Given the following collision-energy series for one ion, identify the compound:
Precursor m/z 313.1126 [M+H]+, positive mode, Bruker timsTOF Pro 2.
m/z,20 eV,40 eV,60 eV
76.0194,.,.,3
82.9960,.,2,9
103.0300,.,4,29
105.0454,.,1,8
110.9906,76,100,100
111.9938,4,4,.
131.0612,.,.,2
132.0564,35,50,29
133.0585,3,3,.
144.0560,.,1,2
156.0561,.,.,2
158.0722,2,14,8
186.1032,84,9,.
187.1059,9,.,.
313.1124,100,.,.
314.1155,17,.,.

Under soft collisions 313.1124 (C16H17N4OS+) leads; under hard collisions 110.9906 (C5H3OS+) leads.
FORMULA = C16H16N4OS
SMILES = N#Cc1ccc(N2CCC(NC(=O)c3cccs3)CC2)nc1
NAME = N-[1-(5-cyanopyridin-2-yl)piperidin-4-yl]thiophene-2-carboxamide
